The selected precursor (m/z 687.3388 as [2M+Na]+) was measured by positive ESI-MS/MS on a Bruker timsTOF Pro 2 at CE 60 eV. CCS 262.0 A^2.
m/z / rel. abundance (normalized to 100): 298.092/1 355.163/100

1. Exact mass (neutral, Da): 332.1736
2. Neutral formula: C18H24N2O4
3. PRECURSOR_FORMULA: C36H48N4NaO8+
